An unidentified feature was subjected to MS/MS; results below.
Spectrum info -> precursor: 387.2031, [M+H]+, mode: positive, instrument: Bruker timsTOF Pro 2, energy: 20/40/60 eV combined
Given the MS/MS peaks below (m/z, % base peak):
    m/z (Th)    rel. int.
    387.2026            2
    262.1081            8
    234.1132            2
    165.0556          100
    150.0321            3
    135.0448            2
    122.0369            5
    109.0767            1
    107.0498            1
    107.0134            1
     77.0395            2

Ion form [M+H]+; neutral M computed as 387.2031 - 1.0073 = 386.1958.
10 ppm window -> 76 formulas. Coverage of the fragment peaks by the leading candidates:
C13H26N10O2S -0.7 ppm, 100%
C20H26N4O4 +1.1 ppm, 100%
C17H27FN4O5 -1.9 ppm, 100%
C10H24F2N10O4 +2.1 ppm, 100%
Parsimony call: C20H26N4O4 (+1.1 ppm, RDBE 10) beats C13H26N10O2S, which covers the fragments equally but needs more heteroatom kinds.
Diagnostic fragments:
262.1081 C14H16NO4+, loss of C6H11N3
165.0556 C9H9O3+, loss of C11H18N4O
Observed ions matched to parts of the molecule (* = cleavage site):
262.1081 *C(=O)C1CCCN1C(=O)c1ccc(OC)cc1OC
165.0556 *C(=O)c1ccc(OC)cc1OC
Final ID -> COc1ccc(C(=O)N2CCCC2C(=O)NCc2cc(C)nn2C)c(OC)c1 | C20H26N4O4
